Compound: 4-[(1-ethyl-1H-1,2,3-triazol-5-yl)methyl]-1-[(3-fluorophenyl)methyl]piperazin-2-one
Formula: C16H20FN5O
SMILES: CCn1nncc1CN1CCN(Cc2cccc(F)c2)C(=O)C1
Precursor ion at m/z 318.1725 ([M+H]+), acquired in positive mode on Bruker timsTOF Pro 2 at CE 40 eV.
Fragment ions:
high (30-100%): 98.072,109.045,150.072,193.114
mid (5-30%): 72.081,123.061,178.091,221.109
CCS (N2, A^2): 172.3
